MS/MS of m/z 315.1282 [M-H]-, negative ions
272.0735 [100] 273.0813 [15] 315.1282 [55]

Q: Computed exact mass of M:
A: 316.1358
Q: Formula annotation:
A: C16H20N4OS
Q: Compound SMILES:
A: COCCn1c(SC(C)C)nnc1-c1c[nH]c2ccccc12
Q: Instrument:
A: Orbitrap ID-X
Q: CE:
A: NCE 20
